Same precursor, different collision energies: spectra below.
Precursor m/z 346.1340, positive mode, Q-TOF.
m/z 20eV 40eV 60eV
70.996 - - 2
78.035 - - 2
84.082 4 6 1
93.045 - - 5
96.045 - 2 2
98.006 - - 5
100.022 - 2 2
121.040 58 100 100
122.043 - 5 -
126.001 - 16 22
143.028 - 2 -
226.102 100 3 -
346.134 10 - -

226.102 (C10H16N3OS+) rules the low-energy spectrum, and 121.040 (C6H5N2O+) rules the high-energy one.
1. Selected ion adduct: [M+H]+
2. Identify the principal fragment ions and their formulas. 226.102 C10H16N3OS+; 126.001 C5H4NOS+; 121.040 C6H5N2O+
3. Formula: C16H19N5O2S
4. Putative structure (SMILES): Cc1ncsc1C(=O)NC1CCN(C(=O)Nc2ccncc2)CC1
